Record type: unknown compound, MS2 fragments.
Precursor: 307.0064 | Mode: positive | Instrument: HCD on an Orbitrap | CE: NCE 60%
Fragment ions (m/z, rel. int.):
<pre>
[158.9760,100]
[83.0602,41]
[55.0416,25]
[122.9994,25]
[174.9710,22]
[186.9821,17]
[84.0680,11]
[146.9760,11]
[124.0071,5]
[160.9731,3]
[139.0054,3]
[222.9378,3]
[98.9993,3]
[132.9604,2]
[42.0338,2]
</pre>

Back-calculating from [M+H]+, 307.0064 - 1.0073 yields a neutral mass of 305.9991 Da.
40 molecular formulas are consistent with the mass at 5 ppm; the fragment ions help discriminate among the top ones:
C10H12ClN2O3PS -1.2 ppm, 99%
C11H12Cl2N2O2S -1.7 ppm, 99%
C7H10ClF2N2O5P +2.4 ppm, 81%
C9H6Cl2F2N6 -2.6 ppm, 87%
C7H13ClFN2O4PS -4.9 ppm, 90%
Fragment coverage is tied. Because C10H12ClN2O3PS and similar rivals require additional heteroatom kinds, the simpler C11H12Cl2N2O2S is chosen (-1.7 ppm; RDBE 6).
Fragment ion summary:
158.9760 C7H5Cl2+, loss of C4H8N2O2S
122.9994 C7H4Cl+, loss of C4H9ClN2O2S
84.0680 C4H8N2+, loss of C7H5Cl2O2S
83.0602 C4H7N2+, loss of C7H6Cl2O2S
55.0416 C3H5N+, loss of C8H8Cl2NO2S
Proposed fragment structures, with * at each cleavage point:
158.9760 *c1cc(C)c(Cl)cc1Cl
84.0680 *N1CCN=C1C
83.0602 *N1CCN=C1C
55.0416 *CN=C(*)C
Our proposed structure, CC1=NCCN1S(=O)(=O)c1cc(C)c(Cl)cc1Cl, matches the formula C11H12Cl2N2O2S.
